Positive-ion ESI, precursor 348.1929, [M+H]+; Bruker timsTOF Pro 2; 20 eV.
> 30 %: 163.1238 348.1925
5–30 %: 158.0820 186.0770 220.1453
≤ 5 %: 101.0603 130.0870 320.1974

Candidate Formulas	C19H21N7 (-0.6 ppm), C16H30NO5P (-1.5 ppm), C18H25N3O4 (+3.2 ppm), C16H22FN7O (-3.9 ppm), C13H26ClN7O2 (+5.7 ppm); 34 CHNOPSFCl formulas within 10 ppm
Formula	C18H25N3O4
Smiles	c1cccc(N2CCN(C(=O)CNC(=O)C3OCCOC3C)CC2)c1
